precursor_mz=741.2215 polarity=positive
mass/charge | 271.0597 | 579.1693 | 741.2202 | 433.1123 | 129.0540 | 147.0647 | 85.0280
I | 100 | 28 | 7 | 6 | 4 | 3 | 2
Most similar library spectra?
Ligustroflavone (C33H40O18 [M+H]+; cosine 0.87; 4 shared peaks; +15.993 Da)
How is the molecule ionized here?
[M+H]+
Give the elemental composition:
C33H40O19
Precursor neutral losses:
C6H10O5 (an anhydrohexose) to 579.1693
Any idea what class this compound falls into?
Phenylpropanoids and polyketides / Flavonoids
Tentative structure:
CC1OC(OC2C(Oc3cc(O)c4c(=O)cc(-c5ccc(O)cc5)oc4c3)OC(COC3OC(CO)C(O)C(O)C3O)C(O)C2O)C(O)C(O)C1O
What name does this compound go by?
Apigenin-7-O-(2G-rhamnosyl)gentiobioside
Instrument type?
Orbitrap ID-X
Collision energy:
NCE 15%
